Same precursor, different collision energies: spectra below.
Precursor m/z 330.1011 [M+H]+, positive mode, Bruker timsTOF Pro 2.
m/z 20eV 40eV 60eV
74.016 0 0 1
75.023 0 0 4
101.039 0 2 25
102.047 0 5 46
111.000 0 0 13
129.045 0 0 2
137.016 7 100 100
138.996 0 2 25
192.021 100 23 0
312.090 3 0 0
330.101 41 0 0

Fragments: 192.021 C10H7ClNO+, 111.000 C6H4Cl+
Formula: C17H16ClN3O2
Smiles: C1c2c(cnn2Cc2ncc(-c3cccc(Cl)c3)o2)CCC1O
